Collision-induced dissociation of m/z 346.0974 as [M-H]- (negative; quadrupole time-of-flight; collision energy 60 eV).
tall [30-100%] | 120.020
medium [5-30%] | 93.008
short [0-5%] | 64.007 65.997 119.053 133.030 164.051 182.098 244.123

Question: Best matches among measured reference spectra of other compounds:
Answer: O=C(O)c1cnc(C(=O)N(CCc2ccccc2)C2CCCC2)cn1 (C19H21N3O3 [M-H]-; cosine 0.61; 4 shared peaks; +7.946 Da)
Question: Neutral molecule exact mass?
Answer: 347.1037
Question: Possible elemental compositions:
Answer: C14H19ClFN3O4 (-0.4 ppm), C17H18ClN3O3 (+2.9 ppm), C16H18N3O4P (+3.4 ppm), C9H19F2N5O5S (-8.1 ppm); 82 CHNOPSFCl formulas within 10 ppm
Question: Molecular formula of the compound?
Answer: C17H18ClN3O3
Question: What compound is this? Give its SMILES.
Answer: CC(C)C(c1ccccc1Cl)N(C)C(=O)c1cnc(C(=O)O)cn1
